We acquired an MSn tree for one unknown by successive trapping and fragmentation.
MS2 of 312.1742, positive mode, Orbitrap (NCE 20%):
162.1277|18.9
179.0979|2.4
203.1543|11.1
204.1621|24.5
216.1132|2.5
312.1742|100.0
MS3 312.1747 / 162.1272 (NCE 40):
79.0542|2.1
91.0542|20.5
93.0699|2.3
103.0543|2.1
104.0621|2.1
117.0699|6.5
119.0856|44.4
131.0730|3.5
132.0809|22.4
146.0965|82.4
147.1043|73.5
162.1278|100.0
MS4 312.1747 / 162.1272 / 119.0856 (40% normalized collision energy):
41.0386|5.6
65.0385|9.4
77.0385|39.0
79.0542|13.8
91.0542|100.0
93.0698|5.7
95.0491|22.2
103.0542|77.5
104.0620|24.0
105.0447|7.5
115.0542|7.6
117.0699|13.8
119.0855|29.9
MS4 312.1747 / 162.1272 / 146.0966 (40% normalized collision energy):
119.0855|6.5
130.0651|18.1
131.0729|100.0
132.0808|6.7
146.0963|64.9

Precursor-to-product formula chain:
C15H26N3O2S+, minus C4H10N2O2S gives C11H16N+, minus C2H5N gives C9H11+
C15H26N3O2S+, minus C4H10N2O2S gives C11H16N+, minus CH4 gives C10H12N+
{"adduct": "[M+H]+", "formula": "C15H25N3O2S", "smiles": "Cc1cc(C)c(N2CCN(S(=O)(=O)N(C)C)CC2)c(C)c1", "name": "4-mesityl-N,N-dimethyl-1-piperazinesulfonamide"}
